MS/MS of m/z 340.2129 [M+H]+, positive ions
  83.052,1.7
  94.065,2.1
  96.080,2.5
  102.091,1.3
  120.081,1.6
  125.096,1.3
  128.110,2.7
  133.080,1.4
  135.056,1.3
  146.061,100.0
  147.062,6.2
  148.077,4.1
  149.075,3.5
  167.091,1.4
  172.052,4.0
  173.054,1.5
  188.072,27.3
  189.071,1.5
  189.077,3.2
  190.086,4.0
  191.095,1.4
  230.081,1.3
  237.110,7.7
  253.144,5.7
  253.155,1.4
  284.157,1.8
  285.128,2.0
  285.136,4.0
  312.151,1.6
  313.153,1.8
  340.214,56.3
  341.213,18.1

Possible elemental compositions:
C19H25N5O (-0.8 ppm), C11H29N7O3S (+1.1 ppm), C11H27ClFN9 (-1.7 ppm), C14H31FN3O3P (-9.1 ppm); 20 CHNOPSFCl formulas within 10 ppm
Which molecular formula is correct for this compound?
C19H25N5O
Formula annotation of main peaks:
253.144 C15H17N4+
What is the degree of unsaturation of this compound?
10
Which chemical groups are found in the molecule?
methoxy; tertiary amine; pyridine; pyrrolidine; pyrimidine
Connectivity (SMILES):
COCCN1CCC(Nc2nc(-c3cccnc3)nc3c2CCC3)C1
Instrument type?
Bruker timsTOF Pro 2
Energy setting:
20/40/60 eV combined
CCS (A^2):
178.3
